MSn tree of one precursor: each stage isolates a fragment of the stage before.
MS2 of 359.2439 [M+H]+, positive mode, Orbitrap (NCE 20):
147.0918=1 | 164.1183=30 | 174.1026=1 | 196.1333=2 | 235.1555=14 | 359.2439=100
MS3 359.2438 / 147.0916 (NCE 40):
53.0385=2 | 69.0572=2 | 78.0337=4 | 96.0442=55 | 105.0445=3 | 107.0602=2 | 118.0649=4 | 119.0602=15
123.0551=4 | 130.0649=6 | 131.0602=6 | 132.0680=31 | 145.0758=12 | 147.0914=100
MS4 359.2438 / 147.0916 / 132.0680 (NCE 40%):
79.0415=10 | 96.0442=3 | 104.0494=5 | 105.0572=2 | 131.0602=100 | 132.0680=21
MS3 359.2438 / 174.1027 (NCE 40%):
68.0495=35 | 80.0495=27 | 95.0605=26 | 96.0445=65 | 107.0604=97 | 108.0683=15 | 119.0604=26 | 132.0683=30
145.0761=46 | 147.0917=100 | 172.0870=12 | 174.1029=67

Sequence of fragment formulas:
C20H31N4O2+, minus C11H20N2O2 gives C9H11N2+, minus CH3 gives C8H8N2+
C20H31N4O2+, minus C10H19NO2 gives C10H12N3+
FORMULA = C20H30N4O2
SMILES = CC(NC(=O)CC1CCCCC1)C(=O)NC1CCN(c2ccccn2)C1
